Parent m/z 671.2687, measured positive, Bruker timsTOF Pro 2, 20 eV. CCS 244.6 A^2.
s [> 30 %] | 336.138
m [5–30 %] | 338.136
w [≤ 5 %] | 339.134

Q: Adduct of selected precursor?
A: [2M+H]+
Q: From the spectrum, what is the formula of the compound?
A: C16H21N3O3S
